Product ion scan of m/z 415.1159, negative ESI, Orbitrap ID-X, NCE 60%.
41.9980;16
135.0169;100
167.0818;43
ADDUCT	[M+Cl]-
FORMULA	C18H19F3N4O2
FRAGMENTS	167.0818 C8H11N2O2-, 135.0169 C4H2F3N2-, 41.9980 CNO-
DIAGNOSTIC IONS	41.9980 = cyanate
RDBE	10
SMILES	CNC(=O)C1(NC(=O)c2cccc(-n3nccc3C(F)(F)F)c2)CCCC1
